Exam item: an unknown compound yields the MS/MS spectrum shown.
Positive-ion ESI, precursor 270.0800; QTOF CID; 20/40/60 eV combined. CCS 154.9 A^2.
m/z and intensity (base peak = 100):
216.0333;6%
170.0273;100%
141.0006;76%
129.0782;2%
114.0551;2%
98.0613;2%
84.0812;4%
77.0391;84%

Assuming [M+H]+, what neutral mass results? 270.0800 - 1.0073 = 269.0727 Da.
There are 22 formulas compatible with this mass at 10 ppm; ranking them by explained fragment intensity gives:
C12H15NO4S +2.0 ppm, 68%
C10H9F2N5O2 +1.1 ppm, 40%
C13H8FN5O +5.3 ppm, 36%
C11H13FN3O2P -0.8 ppm, 35%
Fragment-based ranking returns C12H15NO4S; error = +2.0 ppm, RDBE = 6.
Interpreting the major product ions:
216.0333 C8H10NO4S+, loss of C4H6
170.0273 C7H8NO2S+, loss of C5H8O2
141.0006 C6H5O2S+, loss of C6H11NO2
84.0812 C5H10N+, loss of C7H6O4S
77.0391 C6H5+, loss of C6H11NO4S; phenyl
Fragments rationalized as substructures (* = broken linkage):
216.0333 *N(CC(=O)O)S(=O)(=O)c1ccccc1
141.0006 *S(=O)(=O)c1ccccc1
84.0812 *CN(*)CC1CC1
77.0391 *c1ccccc1
Annotation: O=S(=O)(c1ccccc1)N(CC(=O)O)CC1CC1, C12H15NO4S
